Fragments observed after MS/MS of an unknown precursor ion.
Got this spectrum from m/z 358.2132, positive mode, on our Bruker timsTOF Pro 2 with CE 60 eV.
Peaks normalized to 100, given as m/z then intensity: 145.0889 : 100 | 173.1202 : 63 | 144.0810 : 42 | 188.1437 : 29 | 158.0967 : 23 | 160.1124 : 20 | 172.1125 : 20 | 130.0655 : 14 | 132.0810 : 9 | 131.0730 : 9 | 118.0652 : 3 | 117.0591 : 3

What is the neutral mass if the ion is [M+H]+? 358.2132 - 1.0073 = 357.2059 Da.
Taking C20H27N3O3 from the 41 candidates at 10 ppm (+1.9 ppm error, RDBE 9).
Assign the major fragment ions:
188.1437 C13H18N+, loss of C7H10N2O3
173.1202 C12H15N+, loss of C8H13N2O3
158.0967 C11H12N+, loss of C9H16N2O3
145.0889 C10H11N+, loss of C10H17N2O3
144.0810 C10H10N+, loss of C10H18N2O3
The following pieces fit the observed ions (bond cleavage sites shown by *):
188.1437 *CN1CCCc2cccc(C(C)C)c21
173.1202 *N1CCCc2cccc(C(C)C)c21
145.0889 *CN1CCCc2cccc(*)c21
144.0810 *CN1CCCc2cccc(*)c21
Identified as 1-{[5-(3-methoxyoxolan-3-yl)-1,3,4-oxadiazol-2-yl]methyl}-8-(propan-2-yl)-1,2,3,4-tetrahydroquinoline (C20H27N3O3); SMILES: COC1(c2nnc(CN3CCCc4cccc(C(C)C)c43)o2)CCOC1
